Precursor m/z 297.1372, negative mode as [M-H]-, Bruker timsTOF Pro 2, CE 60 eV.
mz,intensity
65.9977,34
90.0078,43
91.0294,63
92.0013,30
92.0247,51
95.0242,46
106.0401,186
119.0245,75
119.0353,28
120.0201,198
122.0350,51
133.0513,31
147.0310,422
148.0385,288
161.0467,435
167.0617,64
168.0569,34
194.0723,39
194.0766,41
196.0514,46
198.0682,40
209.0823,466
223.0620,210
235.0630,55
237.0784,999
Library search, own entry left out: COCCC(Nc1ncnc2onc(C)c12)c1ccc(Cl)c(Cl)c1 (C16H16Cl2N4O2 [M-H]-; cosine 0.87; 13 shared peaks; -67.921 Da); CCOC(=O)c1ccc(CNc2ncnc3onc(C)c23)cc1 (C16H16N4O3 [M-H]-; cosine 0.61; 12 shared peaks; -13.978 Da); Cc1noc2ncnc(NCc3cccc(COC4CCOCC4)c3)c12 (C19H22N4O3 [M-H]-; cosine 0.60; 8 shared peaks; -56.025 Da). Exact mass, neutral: 298.1430. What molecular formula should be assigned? C16H18N4O2. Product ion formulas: 237.0784 C13H9N4O-, 223.0620 C12H7N4O-, 209.0823 C12H9N4-, 161.0467 C7H5N4O-, 147.0310 C6H3N4O-, 120.0201 C5H2N3O-, 119.0245 C6H3N2O-, 106.0401 C5H4N3-. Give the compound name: 4-({3-methyl-[1,2]oxazolo[5,4-d]pyrimidin-4-yl}amino)-4-phenylbutan-1-ol. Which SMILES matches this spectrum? Cc1noc2ncnc(NC(CCCO)c3ccccc3)c12.
